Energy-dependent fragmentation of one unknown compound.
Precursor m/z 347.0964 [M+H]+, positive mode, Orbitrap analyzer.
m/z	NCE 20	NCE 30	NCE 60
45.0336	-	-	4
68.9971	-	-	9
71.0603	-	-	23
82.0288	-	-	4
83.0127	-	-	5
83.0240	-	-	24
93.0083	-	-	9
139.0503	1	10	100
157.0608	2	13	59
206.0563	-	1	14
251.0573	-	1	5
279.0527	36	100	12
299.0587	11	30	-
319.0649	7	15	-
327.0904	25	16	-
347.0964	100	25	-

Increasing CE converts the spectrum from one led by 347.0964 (C13H14F3N4O4+) to one led by 139.0503 (C6H7N2O2+).
Q: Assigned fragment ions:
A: 327.0904 C13H13F2N4O4+; 319.0649 C11H10F3N4O4+; 299.0587 C11H9F2N4O4+; 279.0527 C11H8FN4O4+; 139.0503 C6H7N2O2+
Q: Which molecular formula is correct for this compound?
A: C13H13F3N4O4
Q: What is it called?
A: ethyl 1-(4,6-dimethoxy-2-pyrimidinyl)-5-(trifluoromethyl)-1H-pyrazole-4-carboxylate
Q: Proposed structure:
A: c1(C(=O)OCC)cnn(-c2nc(OC)cc(OC)n2)c1C(F)(F)F
